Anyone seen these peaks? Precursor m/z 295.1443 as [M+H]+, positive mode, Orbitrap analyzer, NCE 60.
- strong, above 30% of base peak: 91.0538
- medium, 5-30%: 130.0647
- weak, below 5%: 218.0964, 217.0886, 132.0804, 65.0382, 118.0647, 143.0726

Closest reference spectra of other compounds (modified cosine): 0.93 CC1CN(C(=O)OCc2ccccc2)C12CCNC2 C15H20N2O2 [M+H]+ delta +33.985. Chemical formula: C18H18N2O2. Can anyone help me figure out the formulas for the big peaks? 130.0647 C9H8N+, 91.0538 C7H7+. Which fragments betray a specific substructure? 130.0647 = indolylmethyl (quinolinium), 91.0538 = benzyl/tropylium. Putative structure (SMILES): NC(Cc1c[nH]c2ccccc12)C(=O)OCc1ccccc1. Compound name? L-Tryptophan benzyl ester.
